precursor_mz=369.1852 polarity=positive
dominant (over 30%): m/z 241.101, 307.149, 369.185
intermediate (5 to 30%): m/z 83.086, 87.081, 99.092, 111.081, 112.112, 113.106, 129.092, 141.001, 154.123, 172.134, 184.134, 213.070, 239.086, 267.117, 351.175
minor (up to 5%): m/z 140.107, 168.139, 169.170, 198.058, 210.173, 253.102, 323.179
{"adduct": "[M+H]+", "formula": "C18H28N2O4S", "fragments": "351.175 C18H27N2O3S+, 307.149 C16H23N2O2S+, 241.101 C11H17N2O2S+, 129.092 C7H13O2+, 113.106 C6H13N2+, 111.081 C7H11O+, 87.081 C5H11O+, 83.086 C6H11+", "smiles": "N1(CCC(C)(C)CC(=O)O)CCCN(S(=O)(=O)c2ccccc2)CC1", "instrument": "Bruker timsTOF Pro 2", "collision_energy": "40 eV", "ccs": "182.8"}
